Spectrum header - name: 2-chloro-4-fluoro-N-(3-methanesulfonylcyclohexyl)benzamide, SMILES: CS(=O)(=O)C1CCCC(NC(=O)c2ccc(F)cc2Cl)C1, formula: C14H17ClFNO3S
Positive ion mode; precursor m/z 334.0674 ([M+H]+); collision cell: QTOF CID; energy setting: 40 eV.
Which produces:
**major (30-100%)** 156.9859 [C7H3ClFO+]
**moderate (5-30%)** 128.9918 [C6H3ClF+]; 174.0121 [C7H6ClFNO+]
CCS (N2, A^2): 168.7
